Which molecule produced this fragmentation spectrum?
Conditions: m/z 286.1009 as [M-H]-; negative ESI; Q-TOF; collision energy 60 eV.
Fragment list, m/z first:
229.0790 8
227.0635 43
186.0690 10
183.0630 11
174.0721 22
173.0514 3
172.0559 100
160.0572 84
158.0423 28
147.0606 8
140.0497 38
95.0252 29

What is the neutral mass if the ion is [M-H]-? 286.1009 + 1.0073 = 287.1082 Da.
Taking C15H14FN3O2 from the 31 candidates at 10 ppm (+4.1 ppm error, RDBE 10).
Fragment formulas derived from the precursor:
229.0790 C13H10FN2O-, loss of C2H3NO
227.0635 C13H8FN2O-, loss of C2H5NO
95.0252 C4H3N2O-, loss of C11H10FNO
Output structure c1(F)ccc(C=Cc2ncc(C(=O)NC)c(=O)[nH]2)cc1C, formula C15H14FN3O2.
Note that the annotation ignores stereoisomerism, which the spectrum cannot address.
